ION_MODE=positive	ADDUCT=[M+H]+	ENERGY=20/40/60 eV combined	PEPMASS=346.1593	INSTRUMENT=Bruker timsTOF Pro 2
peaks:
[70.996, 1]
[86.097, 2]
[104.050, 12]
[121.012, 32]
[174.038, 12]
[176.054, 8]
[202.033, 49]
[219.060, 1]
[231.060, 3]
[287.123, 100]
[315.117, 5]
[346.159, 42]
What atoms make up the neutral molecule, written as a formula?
C18H23N3O2S
Enter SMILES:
CNC(=O)C(CC(C)C)NC(=O)c1sc(-c2ccccc2)nc1C
